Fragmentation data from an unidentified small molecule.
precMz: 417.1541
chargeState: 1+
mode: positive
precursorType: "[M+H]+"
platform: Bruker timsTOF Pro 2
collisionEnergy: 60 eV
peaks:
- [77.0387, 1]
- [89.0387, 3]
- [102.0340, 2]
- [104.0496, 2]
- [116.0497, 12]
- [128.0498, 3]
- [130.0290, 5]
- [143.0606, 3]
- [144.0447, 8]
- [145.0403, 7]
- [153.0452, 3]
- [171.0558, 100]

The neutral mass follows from [M+H]+ as 417.1541 - 1.0073 = 416.1468 Da.
179 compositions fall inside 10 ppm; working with C21H19F3N4O2 (+2.0 ppm; RDBE 13).
Interpretation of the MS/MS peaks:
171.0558 C10H7N2O+, loss of C11H13F3N2O
144.0447 C9H6NO+, loss of C12H14F3N3O
130.0290 C8H4NO+, loss of C13H16F3N3O
128.0498 C9H6N+, loss of C12H14F3N3O2
116.0497 C8H6N+, loss of C13H14F3N3O2
Product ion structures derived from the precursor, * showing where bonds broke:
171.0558 *C(=O)c1ccccc1-n1cccn1
116.0497 *c1ccc(CN(*)C)cc1
Formula C21H19F3N4O2 - structure CN(Cc1ccc(C(=O)NCC(F)(F)F)cc1)C(=O)c1ccccc1-n1cccn1.
